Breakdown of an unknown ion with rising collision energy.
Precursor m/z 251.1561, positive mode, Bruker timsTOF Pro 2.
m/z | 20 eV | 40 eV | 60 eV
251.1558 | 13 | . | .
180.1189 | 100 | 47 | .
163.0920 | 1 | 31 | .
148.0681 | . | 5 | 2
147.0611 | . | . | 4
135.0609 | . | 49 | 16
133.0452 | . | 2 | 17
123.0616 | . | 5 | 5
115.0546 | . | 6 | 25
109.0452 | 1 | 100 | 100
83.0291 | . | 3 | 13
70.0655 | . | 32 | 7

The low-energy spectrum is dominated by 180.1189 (C11H15FN+), the high-energy spectrum by 109.0452 (C7H6F+).
Adduct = [M+H]+
Fragments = 180.1189 C11H15FN+, 163.0920 C11H12F+, 135.0609 C9H8F+, 133.0452 C9H6F+, 115.0546 C9H7+, 109.0452 C7H6F+, 70.0655 C4H8N+
Formula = C14H19FN2O
Smiles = c1ccc(CC2CCCN2C(=O)C(C)N)cc1F
